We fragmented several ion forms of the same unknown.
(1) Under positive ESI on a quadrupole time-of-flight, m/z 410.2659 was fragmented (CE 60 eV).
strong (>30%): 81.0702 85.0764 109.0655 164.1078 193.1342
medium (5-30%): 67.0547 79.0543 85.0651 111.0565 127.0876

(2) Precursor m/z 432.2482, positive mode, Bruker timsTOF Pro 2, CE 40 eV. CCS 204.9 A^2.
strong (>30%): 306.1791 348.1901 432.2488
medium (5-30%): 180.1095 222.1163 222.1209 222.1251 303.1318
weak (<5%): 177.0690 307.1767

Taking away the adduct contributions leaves 409.2586 from 410.2659 as [M+H]+, 409.2590 from 432.2482 as [M+Na]+.
FORMULA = C21H35N3O5
FRAGMENTS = from the [M+Na]+ precursor, 348.1901 C16H27N3NaO4+, 306.1791 C14H25N3NaO3+, 303.1318 C14H20N2NaO4+, 222.1209 C9H17N3NaO2+, 180.1095 C7H15N3NaO+
SMILES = CN(C)C(=O)C1CN(C(=O)CC2(O)CCCC2)CCN1C(=O)CC1(O)CCCC1
NAME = 1,4-bis[2-(1-hydroxycyclopentyl)acetyl]-N,N-dimethylpiperazine-2-carboxamide
